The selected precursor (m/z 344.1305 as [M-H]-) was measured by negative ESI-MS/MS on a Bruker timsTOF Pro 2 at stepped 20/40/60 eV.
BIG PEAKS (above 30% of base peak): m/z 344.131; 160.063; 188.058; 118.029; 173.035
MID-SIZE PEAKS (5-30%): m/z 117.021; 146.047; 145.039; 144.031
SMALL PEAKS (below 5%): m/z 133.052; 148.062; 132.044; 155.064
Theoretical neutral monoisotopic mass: 345.1372
Formula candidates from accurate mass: C12H28NO6PS (+0.8 ppm), C15H19N7OS (+1.7 ppm), C14H23N3O5S (+5.6 ppm), C12H23N7OS2 (-8.0 ppm), C12H29ClN3O2PS (-8.4 ppm); 61 CHNOPSFCl formulas within 10 ppm
From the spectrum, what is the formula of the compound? C15H19N7OS
Note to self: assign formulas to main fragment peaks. 188.058 C8H6N5O-; 173.035 C7H3N5O-; 160.063 C7H6N5-
Count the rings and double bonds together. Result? 10
What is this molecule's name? N-[(2-ethyl-1,3-thiazol-4-yl)methyl]-N-methyl-2-[methyl(7H-purin-6-yl)amino]acetamide
2D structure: CCc1nc(CN(C)C(=O)CN(C)c2ncnc3nc[nH]c23)cs1
